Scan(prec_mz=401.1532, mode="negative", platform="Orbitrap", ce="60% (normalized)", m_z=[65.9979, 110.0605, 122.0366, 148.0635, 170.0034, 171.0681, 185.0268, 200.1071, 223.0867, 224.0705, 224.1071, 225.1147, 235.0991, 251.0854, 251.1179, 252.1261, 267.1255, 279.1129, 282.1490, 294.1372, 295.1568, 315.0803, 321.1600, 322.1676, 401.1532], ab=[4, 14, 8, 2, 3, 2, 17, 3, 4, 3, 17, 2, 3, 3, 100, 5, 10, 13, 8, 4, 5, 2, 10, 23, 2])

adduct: [M-H]-
formula: C21H26N2O4S
smiles: COc1ccc(S(=O)(=O)Nc2ccc3c(c2)CCCN3C(=O)C(C)C)cc1C
